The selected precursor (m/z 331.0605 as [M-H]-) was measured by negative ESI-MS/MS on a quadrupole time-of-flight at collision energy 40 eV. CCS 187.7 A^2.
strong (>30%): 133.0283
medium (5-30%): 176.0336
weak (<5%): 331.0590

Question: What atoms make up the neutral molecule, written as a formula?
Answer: C15H13ClN4O3
Question: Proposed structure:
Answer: COc1ccc(CNC(=O)c2cnc3[nH]c(=O)[nH]c3c2)cc1Cl
